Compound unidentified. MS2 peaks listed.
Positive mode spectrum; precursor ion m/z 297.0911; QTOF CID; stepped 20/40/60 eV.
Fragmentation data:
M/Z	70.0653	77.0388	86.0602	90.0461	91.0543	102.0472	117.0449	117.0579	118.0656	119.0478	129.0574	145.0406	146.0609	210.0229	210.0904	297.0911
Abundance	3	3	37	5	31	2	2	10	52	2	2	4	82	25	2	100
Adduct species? [M+H]+. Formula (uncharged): C13H16N2O4S. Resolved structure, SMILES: O=C1NCCc2ccc(S(=O)(=O)N3CCOCC3)cc21.
